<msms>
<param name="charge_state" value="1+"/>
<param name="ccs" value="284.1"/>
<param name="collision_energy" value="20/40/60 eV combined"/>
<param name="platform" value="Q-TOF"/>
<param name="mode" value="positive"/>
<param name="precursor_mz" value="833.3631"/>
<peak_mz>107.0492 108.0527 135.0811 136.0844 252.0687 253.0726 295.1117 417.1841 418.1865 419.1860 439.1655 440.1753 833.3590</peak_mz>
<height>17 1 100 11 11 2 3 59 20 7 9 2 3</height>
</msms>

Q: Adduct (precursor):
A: [2M+H]+
Q: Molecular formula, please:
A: C22H28N2O4S
Q: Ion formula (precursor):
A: C44H57N4O8S2+
Q: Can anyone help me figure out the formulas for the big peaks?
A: 417.1841 C22H29N2O4S+; 135.0811 C9H11O+; 107.0492 C7H7O+
Q: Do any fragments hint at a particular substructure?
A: 107.0492 = hydroxybenzyl
Q: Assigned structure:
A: CCOc1ccc(CN(C)C(=O)c2cc(S(=O)(=O)N3CCCC3)ccc2C)cc1
Q: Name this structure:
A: N-[(4-ethoxyphenyl)methyl]-N,2-dimethyl-5-(pyrrolidine-1-sulfonyl)benzamide
